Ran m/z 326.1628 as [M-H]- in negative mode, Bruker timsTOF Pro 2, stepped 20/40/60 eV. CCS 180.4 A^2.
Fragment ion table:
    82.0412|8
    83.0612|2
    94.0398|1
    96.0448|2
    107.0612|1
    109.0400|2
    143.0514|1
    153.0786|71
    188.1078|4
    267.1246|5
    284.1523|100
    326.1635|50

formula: C17H21N5O2
name: 2-(2-acetyl-1,2,3,4-tetrahydroisoquinolin-1-yl)-N-[(1-methyl-1H-1,2,3-triazol-5-yl)methyl]acetamide
smiles: CC(=O)N1CCc2ccccc2C1CC(=O)NCc1cnnn1C
